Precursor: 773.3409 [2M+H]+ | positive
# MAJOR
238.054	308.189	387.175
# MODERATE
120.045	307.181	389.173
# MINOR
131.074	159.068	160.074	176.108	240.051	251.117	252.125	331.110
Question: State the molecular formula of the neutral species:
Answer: C21H26N2O3S
Question: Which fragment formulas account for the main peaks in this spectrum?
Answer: 307.181 C20H23N2O+, 238.054 C11H12NO3S+, 120.045 C7H6NO+
Question: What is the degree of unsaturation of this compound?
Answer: 10
Question: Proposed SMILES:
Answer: C1Cc2cc(C(=O)N(CCCC)c3ccccc3)ccc2N(S(C)(=O)=O)C1
Question: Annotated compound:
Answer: N-butyl-1-methanesulfonyl-N-phenyl-1,2,3,4-tetrahydroquinoline-6-carboxamide
Question: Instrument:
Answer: Bruker timsTOF Pro 2
Question: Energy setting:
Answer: 60 eV
Question: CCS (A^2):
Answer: 271.2
